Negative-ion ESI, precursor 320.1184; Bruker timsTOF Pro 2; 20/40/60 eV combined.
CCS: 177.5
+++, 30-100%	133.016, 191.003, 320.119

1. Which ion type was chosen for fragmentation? [M-H]-
2. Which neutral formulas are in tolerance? C14H19N5O2S (-0.8 ppm), C12H13F2N9 (-1.6 ppm), C14H24FNO2S2 (+7.6 ppm); 43 CHNOPSFCl formulas within 10 ppm
3. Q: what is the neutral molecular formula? C14H19N5O2S
4. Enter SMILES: C1CC(O)(CC)CCN1C(=O)Nc1c[nH]nc1-c1nccs1
